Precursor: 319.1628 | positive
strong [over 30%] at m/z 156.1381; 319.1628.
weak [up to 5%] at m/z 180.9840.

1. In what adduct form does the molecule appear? [M+H]+
2. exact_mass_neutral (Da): 318.1555
3. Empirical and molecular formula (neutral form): C15H21F3N2O2
4. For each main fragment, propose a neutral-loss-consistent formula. 156.1381 C9H18NO+
5. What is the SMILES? COCCN1CCC(COc2cccc(C(F)(F)F)n2)CC1
6. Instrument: Orbitrap ID-X
7. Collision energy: NCE 20%
